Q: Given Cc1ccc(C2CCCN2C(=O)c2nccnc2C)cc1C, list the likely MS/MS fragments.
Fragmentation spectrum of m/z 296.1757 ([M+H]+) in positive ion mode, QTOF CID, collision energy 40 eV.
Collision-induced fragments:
* 91.0550=9
* 93.0452=67
* 95.0608=12
* 105.0702=23
* 117.0707=17
* 119.0862=39
* 121.0401=19
* 128.0624=7
* 129.0704=51
* 131.0862=37
* 142.0782=8
* 143.0860=11
* 144.0941=100
* 157.1011=11
* 159.1175=95
* 174.1285=23
CCS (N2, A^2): 168.6
